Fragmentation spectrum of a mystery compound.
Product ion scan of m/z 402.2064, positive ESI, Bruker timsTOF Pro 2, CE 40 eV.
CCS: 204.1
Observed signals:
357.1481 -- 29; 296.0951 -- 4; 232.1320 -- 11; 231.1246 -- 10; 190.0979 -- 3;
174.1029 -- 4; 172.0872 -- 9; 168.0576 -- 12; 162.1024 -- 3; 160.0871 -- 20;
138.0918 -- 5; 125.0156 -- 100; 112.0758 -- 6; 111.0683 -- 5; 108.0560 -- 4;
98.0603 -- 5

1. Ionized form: [M+H]+
2. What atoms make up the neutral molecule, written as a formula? C21H28ClN5O
3. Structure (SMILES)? CN(C)CCN(Cc1cccc(Cl)c1)C(=O)C1CCN(c2cnccn2)CC1
